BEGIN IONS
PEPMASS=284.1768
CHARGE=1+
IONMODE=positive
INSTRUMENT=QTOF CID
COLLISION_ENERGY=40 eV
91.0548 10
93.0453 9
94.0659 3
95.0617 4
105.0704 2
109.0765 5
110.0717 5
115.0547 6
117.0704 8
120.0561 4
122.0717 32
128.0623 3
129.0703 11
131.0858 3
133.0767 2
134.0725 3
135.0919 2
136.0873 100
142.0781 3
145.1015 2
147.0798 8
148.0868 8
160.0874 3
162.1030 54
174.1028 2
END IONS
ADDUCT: [M+H]+
FORMULA: C17H21N3O
SMILES: Cc1cnc(N2CCC(c3ccccc3)C(CO)C2)nc1
